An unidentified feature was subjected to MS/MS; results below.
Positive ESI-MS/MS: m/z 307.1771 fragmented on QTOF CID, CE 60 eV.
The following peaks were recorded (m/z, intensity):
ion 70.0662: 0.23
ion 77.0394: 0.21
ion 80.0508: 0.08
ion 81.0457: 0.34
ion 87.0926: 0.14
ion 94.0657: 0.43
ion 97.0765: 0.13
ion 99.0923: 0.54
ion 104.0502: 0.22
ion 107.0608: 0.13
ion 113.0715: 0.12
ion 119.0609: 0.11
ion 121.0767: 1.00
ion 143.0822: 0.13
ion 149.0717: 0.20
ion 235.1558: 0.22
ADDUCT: [M+H]+
PRECURSOR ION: C15H23N4O3+
FORMULA: C15H22N4O3
RDBE: 7
SMILES: CCOC(=O)N1CCN(C(=O)C2CCc3cncn3C2)CC1
NAME: ethyl 4-{5H,6H,7H,8H-imidazo[1,5-a]pyridine-6-carbonyl}piperazine-1-carboxylate
